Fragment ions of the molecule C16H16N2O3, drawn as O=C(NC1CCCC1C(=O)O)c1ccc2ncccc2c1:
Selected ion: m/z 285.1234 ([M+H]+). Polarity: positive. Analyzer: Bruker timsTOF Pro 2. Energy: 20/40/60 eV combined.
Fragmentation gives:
285.1242:100 199.0511:32 129.0579:23 173.0718:22 155.0612:17 130.0653:11 128.0504:8
CCS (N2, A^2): 170.9
